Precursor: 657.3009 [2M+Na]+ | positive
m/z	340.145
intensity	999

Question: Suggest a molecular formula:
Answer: C14H21F2N3O3
Question: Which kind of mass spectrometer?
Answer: Bruker timsTOF Pro 2
Question: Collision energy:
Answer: 20 eV
Question: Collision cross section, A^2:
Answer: 260.0
